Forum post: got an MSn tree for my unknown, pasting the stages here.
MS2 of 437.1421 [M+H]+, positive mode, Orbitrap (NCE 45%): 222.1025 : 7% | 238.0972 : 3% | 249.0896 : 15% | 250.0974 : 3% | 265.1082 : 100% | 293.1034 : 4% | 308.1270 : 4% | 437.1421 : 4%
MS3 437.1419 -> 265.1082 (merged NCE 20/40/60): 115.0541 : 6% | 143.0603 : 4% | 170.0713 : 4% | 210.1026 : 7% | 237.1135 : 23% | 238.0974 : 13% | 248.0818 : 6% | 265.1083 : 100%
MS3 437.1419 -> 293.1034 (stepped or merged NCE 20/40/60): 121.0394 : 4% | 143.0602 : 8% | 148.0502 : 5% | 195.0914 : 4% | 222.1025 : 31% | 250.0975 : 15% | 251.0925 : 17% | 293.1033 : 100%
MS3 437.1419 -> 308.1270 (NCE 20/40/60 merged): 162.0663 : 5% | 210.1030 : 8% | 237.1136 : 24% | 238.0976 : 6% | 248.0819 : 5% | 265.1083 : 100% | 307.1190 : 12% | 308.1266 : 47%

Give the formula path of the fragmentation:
C23H19F2N4O3+ -(C8H6F2O2)-> C15H13N4O+
C23H19F2N4O3+ -(C7H6F2O)-> C16H13N4O2+
Which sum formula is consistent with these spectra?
C23H18F2N4O3
Identify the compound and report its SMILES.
O=C(COc1ccc(F)c(F)c1)N1CCc2c(nc3cc(-c4ccccc4)[nH]n3c2=O)C1
